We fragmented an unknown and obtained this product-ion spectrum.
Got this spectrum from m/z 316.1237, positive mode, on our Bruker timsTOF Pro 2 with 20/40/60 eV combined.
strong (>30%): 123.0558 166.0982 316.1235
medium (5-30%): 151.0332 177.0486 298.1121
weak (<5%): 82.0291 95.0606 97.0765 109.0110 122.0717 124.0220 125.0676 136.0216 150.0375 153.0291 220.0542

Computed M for [M+H]+: 316.1237 - 1.0073 = 315.1164
42 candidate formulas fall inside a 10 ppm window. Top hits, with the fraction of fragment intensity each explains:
C12H18FN5O2S -0.3 ppm, 98%
C13H22N3O2PS -1.9 ppm, 96%
C14H22ClN3OS -2.5 ppm, 95%
C15H17N5OS +3.3 ppm, 99%
C12H21N5OS2 -7.4 ppm, 95%
Tied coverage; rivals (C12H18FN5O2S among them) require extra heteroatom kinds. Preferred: C15H17N5OS, +3.3 ppm, RDBE 10.
Breaking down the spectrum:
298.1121 C15H16N5S+, loss of water (H2O)
177.0486 C9H9N2S+, loss of C6H9N3O
166.0982 C8H12N3O+, loss of C7H6N2S
151.0332 C7H7N2S+, loss of C8H11N3O
123.0558 C6H7N2O+, loss of C9H11N3S
Fragmentation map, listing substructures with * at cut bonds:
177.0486 *CCNc1nc2ccccc2s1
166.0982 *CCNC(=O)c1cc(C)nn1C
151.0332 *Nc1nc2ccccc2s1
123.0558 *C(=O)c1cc(C)nn1C
In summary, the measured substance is Cc1cc(C(=O)NCCNc2nc3ccccc3s2)n(C)n1, of composition C15H17N5OS.
